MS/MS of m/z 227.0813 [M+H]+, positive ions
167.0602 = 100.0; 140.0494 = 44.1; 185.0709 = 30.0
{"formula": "C13H10N2O2", "class": "Harmala alkaloids", "groups": "ester; methoxy; benzene ring; pyridine; indole", "name": "Methyl 9H-pyrido(3,4-b)indole-1-carboxylate", "smiles": "COC(=O)c1nccc2c1[nH]c1ccccc12", "reported_from": "Picrasma quassioides, Eurycoma longifolia and others", "instrument": "Orbitrap ID-X", "collision_energy": "60% (normalized)"}
